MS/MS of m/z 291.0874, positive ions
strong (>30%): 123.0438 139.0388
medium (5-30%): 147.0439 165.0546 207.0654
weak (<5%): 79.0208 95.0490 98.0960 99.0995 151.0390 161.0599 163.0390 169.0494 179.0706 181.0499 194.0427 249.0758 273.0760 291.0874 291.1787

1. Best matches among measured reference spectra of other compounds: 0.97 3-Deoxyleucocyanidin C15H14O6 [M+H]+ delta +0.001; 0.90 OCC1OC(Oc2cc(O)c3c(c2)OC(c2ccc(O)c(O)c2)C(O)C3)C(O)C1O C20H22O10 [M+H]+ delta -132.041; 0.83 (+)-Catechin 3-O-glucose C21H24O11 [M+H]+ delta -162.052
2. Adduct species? [M+H]+
3. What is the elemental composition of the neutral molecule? C15H14O6
4. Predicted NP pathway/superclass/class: Shikimates and Phenylpropanoids / Flavonoids / Flavan-3-ols
5. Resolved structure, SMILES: c1cc(O)c(O)cc1C1Oc2cc(O)cc(O)c2CC1O
6. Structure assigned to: (+)-catechin
7. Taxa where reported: Camellia sinensis, Vitis vinifera, Malus pumila, Malus domestica, among others
8. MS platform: Orbitrap ID-X
9. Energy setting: 20% (normalized)
